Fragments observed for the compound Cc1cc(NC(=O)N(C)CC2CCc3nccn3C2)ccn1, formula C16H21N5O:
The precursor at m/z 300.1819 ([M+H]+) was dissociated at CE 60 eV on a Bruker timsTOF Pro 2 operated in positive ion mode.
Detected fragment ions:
weak, up to 5%: [80.0492 81.0447 92.0498 106.0527 107.0603 119.0608 120.0687 134.0470 135.0919]
medium, 5 to 30%: [119.0244 121.0762 133.0766]
strong, over 30%: [135.0558]
